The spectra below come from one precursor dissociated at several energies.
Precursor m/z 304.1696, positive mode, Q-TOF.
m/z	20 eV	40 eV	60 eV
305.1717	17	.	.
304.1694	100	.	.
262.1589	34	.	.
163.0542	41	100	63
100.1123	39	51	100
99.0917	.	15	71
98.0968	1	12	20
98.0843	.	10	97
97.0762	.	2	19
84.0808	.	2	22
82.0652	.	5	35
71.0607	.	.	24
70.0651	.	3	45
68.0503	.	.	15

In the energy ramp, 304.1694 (C13H26N3O3S+) starts as the base peak and 100.1123 (C6H14N+) ends as it.
PRECURSOR_TYPE: [M+H]+
Molecular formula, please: C13H25N3O3S
Canonical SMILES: CC(=O)N1CCCN(S(=O)(=O)N2CCCC(C)C2)CC1
